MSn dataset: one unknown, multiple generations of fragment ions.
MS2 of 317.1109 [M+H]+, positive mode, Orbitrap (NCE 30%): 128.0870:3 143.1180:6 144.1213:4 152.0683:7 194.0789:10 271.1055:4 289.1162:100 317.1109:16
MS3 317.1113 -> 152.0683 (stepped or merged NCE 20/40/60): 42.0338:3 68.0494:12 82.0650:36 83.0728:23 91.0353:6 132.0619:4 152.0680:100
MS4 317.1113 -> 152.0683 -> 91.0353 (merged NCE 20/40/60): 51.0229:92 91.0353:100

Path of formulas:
C14H16F3N2O3+ -(C8H7NO3)-> C6H9F3N+ -(C2H4FN)-> C4H5F2+
Give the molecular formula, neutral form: C14H15F3N2O3. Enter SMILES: CC1(C)C(C(F)(F)F)CCN1C(=O)c1ccnc(C(=O)O)c1.
